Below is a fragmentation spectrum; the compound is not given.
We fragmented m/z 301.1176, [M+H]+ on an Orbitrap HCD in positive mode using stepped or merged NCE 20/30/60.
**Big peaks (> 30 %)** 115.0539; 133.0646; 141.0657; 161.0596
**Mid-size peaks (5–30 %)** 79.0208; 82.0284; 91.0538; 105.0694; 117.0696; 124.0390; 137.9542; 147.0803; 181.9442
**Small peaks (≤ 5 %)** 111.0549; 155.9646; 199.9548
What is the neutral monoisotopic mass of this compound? 300.1110. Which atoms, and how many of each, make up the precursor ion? C16H17N2O4+. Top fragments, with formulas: 161.0596 C10H9O2+; 141.0657 C6H9N2O2+; 133.0646 C9H9O+. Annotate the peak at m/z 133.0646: C9H9O+. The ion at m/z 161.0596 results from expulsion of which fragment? C6H8N2O2. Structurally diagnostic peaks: 91.0538 = benzyl/tropylium. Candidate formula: C16H16N2O4. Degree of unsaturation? 10. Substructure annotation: carboxylic acid, amide, benzene ring. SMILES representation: Cc1noc(C)c1C(=O)NC1(C(=O)O)CCc2ccccc21.
